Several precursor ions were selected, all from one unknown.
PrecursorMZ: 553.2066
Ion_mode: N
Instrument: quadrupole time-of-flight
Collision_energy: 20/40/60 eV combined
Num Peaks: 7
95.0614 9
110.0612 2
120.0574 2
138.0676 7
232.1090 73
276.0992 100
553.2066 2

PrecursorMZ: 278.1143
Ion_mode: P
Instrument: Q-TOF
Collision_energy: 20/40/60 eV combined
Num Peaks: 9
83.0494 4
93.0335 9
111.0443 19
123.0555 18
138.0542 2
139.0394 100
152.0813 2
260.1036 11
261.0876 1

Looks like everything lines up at 277.1069 from 553.2066 as [2M-H]-, 277.1070 from 278.1143 as [M+H]+ neutral.
FORMULA: C13H15N3O4
FRAGMENTS: from the [M+H]+ precursor, 260.1036 C13H14N3O3+; 139.0394 C7H7O3+; 123.0555 C6H7N2O+; 111.0443 C6H7O2+; 93.0335 C6H5O+
SMILES: O=C(NCc1cc(C)c(C(=O)O)o1)c1cc(CC)[nH]n1
NAME: 5-{[(5-ethyl-1H-pyrazol-3-yl)formamido]methyl}-3-methylfuran-2-carboxylic acid
